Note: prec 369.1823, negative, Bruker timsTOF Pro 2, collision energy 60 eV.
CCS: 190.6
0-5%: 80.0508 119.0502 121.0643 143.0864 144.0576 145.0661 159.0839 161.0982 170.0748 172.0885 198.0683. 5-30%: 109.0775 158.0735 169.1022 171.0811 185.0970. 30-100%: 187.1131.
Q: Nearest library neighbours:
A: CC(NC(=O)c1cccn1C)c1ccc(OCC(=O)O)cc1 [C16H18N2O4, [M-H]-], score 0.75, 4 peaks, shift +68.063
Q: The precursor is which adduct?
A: [M+HCOO]-
Q: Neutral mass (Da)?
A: 324.1838
Q: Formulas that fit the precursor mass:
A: C20H24N2O2 (+1.0 ppm), C10H22F2N8O2 (+2.2 ppm), C8H21F5N8 (+9.8 ppm); 28 CHNOPSFCl formulas within 10 ppm
Q: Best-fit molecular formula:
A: C20H24N2O2
Q: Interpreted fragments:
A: 187.1131 C13H15O-; 185.0970 C13H13O-; 171.0811 C12H11O-; 158.0735 C11H10O-; 109.0775 C6H9N2-
Q: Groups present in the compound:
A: amide, benzene ring
Q: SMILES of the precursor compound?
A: Cc1cc2c(cc1C)C1(CCO2)CC1C(=O)NCCc1ccc[nH]1
